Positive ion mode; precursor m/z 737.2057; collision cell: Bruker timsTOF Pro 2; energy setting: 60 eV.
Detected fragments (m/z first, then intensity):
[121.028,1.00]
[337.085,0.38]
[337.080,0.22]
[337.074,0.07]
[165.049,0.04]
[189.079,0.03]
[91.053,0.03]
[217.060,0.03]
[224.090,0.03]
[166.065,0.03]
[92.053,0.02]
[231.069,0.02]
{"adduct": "[2M+H]+", "formula": "C19H16N2O6", "fragments": "337.080 C18H13N2O5+; 217.060 C11H9N2O3+; 121.028 C7H5O2+; 91.053 C7H7+", "groups": "ester, amide, imide, methoxy, benzene ring", "smiles": "COC(=O)c1ccc(OCC(=O)Nc2ccc3c(c2)C(=O)N(C)C3=O)cc1"}
